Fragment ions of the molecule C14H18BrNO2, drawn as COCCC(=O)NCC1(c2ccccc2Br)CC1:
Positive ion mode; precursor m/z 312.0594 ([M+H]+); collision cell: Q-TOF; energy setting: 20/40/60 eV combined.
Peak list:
87.044 : 8 | 102.047 : 8 | 104.071 : 17 | 115.055 : 41 | 127.055 : 6 | 128.062 : 16 | 129.070 : 75 | 130.078 : 100 | 132.082 : 11 | 146.097 : 5 | 147.105 : 8 | 168.965 : 8 | 208.996 : 8 | 226.023 : 43 | 312.061 : 7
CCS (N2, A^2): 159.3
